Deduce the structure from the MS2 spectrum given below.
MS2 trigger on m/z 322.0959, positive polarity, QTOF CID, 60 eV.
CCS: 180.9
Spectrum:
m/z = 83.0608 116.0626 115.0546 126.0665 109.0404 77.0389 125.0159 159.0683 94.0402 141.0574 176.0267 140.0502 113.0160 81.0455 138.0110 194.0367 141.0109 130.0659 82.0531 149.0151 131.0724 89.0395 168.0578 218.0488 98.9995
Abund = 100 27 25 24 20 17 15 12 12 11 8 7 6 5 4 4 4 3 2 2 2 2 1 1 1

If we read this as [M+H]+, the neutral should be 322.0959 - 1.0073 = 321.0886 Da.
Elemental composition C15H16ClN3O3 (+1.9 ppm, RDBE 9), picked from 66 formulas within 10 ppm.
Working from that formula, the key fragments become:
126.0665 C5H8N3O+, loss of C10H9ClO2
125.0159 C7H6Cl+, loss of C8H11N3O3; chlorobenzyl
116.0626 C9H8+, loss of C6H9ClN3O3
115.0546 C9H7+, loss of C6H10ClN3O3
109.0404 C5H5N2O+, loss of C10H12ClNO2
83.0608 C4H7N2+, loss of C11H10ClNO3
77.0389 C6H5+, loss of C9H12ClN3O3; phenyl
Proposed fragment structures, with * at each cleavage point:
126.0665 *NC(=O)c1ccnn1C
109.0404 *C(=O)c1ccnn1C
83.0608 *c1ccnn1C
77.0389 *c1ccc(*)cc1
The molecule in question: 2-(4-chlorophenyl)-2-[(1-methyl-1H-pyrazol-5-yl)formamido]butanoic acid (C15H16ClN3O3), SMILES CCC(NC(=O)c1ccnn1C)(C(=O)O)c1ccc(Cl)cc1.
